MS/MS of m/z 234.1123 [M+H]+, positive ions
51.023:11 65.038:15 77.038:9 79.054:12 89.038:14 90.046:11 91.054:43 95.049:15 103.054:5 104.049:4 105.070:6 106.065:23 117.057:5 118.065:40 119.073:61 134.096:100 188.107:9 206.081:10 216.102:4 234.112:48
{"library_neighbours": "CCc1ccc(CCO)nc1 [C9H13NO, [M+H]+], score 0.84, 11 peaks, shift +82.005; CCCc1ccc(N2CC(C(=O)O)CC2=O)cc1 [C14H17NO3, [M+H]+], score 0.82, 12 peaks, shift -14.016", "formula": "C13H15NO3", "smiles": "CCc1ccccc1N1CC(C(=O)O)CC1=O", "instrument": "Orbitrap ID-X, MSn scans merged into one pseudo-MS2", "collision_energy": "NCE 20/30/40/60 merged"}
